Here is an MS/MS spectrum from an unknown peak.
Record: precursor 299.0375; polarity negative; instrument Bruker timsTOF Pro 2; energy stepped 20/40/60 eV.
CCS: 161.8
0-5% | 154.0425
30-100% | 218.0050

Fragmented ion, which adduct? [M-H]-. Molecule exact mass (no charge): 300.0448. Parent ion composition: C11H12ClN4O2S-. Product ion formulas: 218.0050 C8H9ClNO2S-. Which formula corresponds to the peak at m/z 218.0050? C8H9ClNO2S-. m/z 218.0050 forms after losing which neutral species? C3H3N3. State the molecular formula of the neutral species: C11H13ClN4O2S. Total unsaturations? 7. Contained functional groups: sulfonamide, benzene ring, aryl chloride. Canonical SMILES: Cc1cccc(S(=O)(=O)N(C)Cc2nnc[nH]2)c1Cl. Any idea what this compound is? 2-chloro-N,3-dimethyl-N-[(4H-1,2,4-triazol-3-yl)methyl]benzene-1-sulfonamide.
